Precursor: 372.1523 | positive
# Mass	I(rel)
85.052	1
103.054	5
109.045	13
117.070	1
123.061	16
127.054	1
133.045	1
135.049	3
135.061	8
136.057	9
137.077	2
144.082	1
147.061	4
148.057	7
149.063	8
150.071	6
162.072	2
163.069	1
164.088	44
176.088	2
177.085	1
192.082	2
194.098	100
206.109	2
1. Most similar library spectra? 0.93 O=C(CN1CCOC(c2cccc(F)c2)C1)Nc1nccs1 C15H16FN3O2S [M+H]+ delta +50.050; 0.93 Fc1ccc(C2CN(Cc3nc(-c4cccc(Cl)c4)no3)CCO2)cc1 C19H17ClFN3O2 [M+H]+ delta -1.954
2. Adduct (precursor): [M+H]+
3. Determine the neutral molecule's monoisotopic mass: 371.1445
4. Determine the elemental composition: C20H19F2N3O2
5. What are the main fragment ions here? 194.098 C11H13FNO+; 164.088 C10H11FN+; 109.045 C7H6F+
6. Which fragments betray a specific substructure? 109.045 = fluorobenzyl
7. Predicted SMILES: Cc1ccc(-c2noc(CN3CCOC(c4ccc(F)cc4)C3)n2)cc1F
8. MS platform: Bruker timsTOF Pro 2
9. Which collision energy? 40 eV
10. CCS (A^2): 195.8
